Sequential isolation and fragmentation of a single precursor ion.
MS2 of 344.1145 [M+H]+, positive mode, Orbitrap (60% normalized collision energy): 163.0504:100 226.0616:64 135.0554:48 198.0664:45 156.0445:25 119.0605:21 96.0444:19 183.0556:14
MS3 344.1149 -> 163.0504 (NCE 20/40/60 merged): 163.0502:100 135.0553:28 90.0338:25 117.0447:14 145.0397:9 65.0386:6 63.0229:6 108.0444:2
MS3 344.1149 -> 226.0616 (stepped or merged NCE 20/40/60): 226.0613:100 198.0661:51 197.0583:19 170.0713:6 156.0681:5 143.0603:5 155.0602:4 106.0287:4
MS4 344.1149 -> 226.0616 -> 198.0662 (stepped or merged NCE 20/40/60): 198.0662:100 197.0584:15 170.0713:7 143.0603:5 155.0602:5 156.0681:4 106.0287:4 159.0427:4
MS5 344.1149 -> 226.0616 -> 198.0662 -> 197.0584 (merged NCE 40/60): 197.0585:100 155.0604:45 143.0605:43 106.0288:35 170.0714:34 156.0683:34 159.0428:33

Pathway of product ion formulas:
C19H14N5O2+ -(C7H6N2)-> C12H8N3O2+ -(CO)-> C11H8N3O+ -(H)-> C11H7N3O+
Question: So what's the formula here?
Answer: C19H13N5O2
Question: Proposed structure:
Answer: O=C(Nc1ccc2nc(-c3ccco3)[nH]c2c1)c1cccn2ccnc12
